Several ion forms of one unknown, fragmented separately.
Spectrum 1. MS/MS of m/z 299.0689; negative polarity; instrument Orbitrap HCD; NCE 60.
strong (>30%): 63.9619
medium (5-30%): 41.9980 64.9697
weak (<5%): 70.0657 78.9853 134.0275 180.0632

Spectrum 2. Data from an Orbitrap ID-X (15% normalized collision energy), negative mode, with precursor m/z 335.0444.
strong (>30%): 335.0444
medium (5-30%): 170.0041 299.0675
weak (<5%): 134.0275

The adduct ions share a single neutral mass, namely 300.0762 from 299.0689 as [M-H]-, 300.0750 from 335.0444 as [M+Cl]-.
Formula: C10H15F3N2O3S
Fragments: from the [M+Cl]- precursor, 299.0675 C10H14F3N2O3S-
Smiles: O=C(NCC1(C(F)(F)F)CC1)N1CCS(=O)(=O)CC1
